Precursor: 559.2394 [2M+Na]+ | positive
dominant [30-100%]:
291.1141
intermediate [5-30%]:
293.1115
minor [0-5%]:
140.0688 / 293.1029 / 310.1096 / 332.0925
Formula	C13H20N2O2S
Precursor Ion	C26H40N4NaO4S2+
Smiles	CCOCC(=O)NC1(c2nc(C)cs2)CCCC1
Instrument	Bruker timsTOF Pro 2
Collision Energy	20 eV
Ccs	234.2
